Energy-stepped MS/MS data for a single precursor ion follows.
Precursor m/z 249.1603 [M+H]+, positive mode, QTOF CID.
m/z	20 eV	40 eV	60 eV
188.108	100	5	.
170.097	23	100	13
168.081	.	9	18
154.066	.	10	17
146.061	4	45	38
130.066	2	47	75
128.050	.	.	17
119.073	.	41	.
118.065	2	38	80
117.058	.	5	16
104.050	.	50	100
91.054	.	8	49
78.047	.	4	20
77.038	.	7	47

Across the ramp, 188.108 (C12H14NO+) is the base peak at the low end and 104.050 (C7H6N+) at the high end.
Q: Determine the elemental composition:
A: C14H20N2O2
Q: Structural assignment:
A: c1(C(=O)NCCO)ccccc1NCCCC=C
